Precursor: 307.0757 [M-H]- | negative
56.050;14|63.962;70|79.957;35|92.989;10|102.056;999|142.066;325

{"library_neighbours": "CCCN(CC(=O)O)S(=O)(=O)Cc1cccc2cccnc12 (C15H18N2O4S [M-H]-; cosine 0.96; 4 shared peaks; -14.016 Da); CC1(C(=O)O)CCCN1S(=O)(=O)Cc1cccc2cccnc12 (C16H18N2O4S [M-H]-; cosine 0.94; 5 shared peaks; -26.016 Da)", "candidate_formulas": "C14H16N2O4S (-0.3 ppm), C9H14ClF5N4 (+0.8 ppm), C14H22ClFS2 (-1.9 ppm), C16H17ClO4 (+4.7 ppm); 34 CHNOPSFCl formulas within 5 ppm", "formula": "C14H16N2O4S", "precursor_ion": "C14H15N2O4S-", "fragments": "142.066 C10H8N-, 102.056 C4H8NO2-, 79.957 O3S-, 63.962 O2S-", "rdbe": "8", "smiles": "CC(C(=O)O)N(C)S(=O)(=O)Cc1cccc2cccnc12", "instrument": "Orbitrap ID-X", "collision_energy": "60% (normalized)"}
